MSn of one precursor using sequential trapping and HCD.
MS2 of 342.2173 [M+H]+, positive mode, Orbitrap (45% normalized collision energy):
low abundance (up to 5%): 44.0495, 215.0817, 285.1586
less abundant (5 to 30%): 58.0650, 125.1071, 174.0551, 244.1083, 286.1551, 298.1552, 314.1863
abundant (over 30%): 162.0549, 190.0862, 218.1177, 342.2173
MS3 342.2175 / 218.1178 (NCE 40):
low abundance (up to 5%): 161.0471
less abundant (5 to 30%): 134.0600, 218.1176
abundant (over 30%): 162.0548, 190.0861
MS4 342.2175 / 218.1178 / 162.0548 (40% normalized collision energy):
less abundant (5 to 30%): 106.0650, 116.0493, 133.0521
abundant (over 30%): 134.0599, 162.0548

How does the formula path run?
C20H28N3O2+, minus C7H12N2 gives C13H16NO2+, minus C4H8 gives C9H8NO2+
1. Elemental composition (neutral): C20H27N3O2
2. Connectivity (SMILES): CCOc1cc2nccc(N3CC4CN(C)CC4C3)c2cc1OCC
